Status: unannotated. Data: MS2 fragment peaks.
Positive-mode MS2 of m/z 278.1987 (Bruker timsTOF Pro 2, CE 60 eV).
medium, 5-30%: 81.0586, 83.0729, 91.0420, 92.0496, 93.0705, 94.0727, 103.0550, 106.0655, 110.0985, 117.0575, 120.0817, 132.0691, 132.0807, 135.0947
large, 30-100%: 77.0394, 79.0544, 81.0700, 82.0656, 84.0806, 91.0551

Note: [M+H]+ assumed; M = 278.1987 - 1.0073 = 277.1914 Da.
Filtering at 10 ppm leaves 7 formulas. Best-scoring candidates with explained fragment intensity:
C11H24FN5O2 +0.1 ppm, 41%
C12H28N3O2P -1.8 ppm, 38%
C14H23N5O +4.2 ppm, 95%
C11H27N5OS -8.0 ppm, 33%
Of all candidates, C14H23N5O explains the product ions best (+4.2 ppm, RDBE 6).
Key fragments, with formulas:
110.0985 C7H12N+, loss of C7H12N4O
91.0551 C7H7+, loss of C7H17N5O
84.0806 C5H10N+, loss of C9H14N4O
82.0656 C5H8N+, loss of C9H16N4O
81.0700 C6H9+, loss of C8H15N5O
79.0544 C6H7+, loss of C8H17N5O
77.0394 C6H5+, loss of C8H19N5O
Substructures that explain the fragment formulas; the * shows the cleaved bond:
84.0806 *C(N)C1(*)CCC1
82.0656 *C(N)C1(*)CCC1
The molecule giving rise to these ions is CCc1c(C(=O)N2CC(N)C3(CCC3)C2)nnn1CC (C14H23N5O).
